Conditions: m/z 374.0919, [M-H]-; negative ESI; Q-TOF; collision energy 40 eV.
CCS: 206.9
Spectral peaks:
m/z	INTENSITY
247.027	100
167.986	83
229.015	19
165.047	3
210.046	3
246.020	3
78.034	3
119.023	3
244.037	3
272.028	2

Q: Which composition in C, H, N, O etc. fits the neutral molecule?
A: C18H18ClN3O4
Q: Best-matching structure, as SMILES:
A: NC(=O)c1cccc(C(=O)Nc2cc(Cl)ccc2OCC2CCCO2)n1
